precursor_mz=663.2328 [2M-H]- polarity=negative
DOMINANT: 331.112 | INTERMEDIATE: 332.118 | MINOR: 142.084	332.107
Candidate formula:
C17H20N2O3S
Main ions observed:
331.112 C17H19N2O3S-
Instrument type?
Bruker timsTOF Pro 2
Energy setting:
20 eV
Collision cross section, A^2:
253.4
